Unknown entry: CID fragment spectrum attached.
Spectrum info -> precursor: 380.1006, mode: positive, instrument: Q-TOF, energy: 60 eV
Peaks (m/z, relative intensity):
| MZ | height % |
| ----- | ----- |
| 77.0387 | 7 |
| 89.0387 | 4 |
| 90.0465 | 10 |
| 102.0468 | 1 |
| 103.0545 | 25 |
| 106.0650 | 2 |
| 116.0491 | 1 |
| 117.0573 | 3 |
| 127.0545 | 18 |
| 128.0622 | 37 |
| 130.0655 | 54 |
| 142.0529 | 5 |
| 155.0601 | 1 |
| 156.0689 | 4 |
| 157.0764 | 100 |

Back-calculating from [M+H]+, 380.1006 - 1.0073 yields a neutral mass of 379.0933 Da.
Candidates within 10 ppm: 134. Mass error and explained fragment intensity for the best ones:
C16H18N3O6P 0.0 ppm, 100%
C19H9N9O +0.8 ppm, 100%
C19H17N5S2 +2.1 ppm, 100%
Fragment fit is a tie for C19H17N5S2 and C19H9N9O. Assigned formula C19H17N5S2 (+2.1 ppm, RDBE 14).
Fragment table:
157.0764 C10H9N2+, loss of C9H9N3S2
142.0529 C9H6N2+, loss of C10H12N3S2
90.0465 C7H6+, loss of C12H12N5S2
89.0387 C7H5+, loss of C12H13N5S2
77.0387 C6H5+, loss of C13H13N5S2; phenyl
For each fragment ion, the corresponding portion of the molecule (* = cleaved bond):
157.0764 *Cc1ccc(-n2cccn2)cc1
142.0529 *c1ccc(-n2cccn2)cc1
90.0465 *Cc1ccc(*)cc1
89.0387 *Cc1ccc(*)cc1
Answer: 4-cyclopropyl-3-({[4-(1H-pyrazol-1-yl)phenyl]methyl}sulfanyl)-5-(thiophen-2-yl)-4H-1,2,4-triazole; C19H17N5S2; C1CC1n1c(SCc2ccc(-n3cccn3)cc2)nnc1-c1cccs1
